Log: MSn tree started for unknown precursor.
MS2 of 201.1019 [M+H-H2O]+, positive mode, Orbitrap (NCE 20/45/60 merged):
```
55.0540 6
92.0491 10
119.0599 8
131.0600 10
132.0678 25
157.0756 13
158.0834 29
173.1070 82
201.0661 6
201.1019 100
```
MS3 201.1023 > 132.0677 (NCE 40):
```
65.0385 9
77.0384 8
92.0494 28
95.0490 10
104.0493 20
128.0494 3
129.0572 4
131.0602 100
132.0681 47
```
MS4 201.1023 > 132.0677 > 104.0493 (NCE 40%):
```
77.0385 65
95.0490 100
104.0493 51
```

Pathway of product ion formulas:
C12H13N2O+ -(C4H5O)-> C8H8N2+ -(CH2N)-> C7H6N+
From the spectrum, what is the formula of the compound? C12H14N2O2
Best-matching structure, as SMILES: CC(C)(Cc1nc2ccccc2[nH]1)C(=O)O
Assigned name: 3-(1H-1,3-benzodiazol-2-yl)-2,2-dimethylpropanoic acid
